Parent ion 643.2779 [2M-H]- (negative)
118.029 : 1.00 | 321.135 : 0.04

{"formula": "C18H18N4O2", "fragments": "321.135 C18H17N4O2-, 118.029 C7H4NO-", "smiles": "c1cc(OC2CN(C(=O)C3CCCc4cn[nH]c43)C2)ccc1C#N", "instrument": "Bruker timsTOF Pro 2", "collision_energy": "40 eV", "ccs": "253.2"}
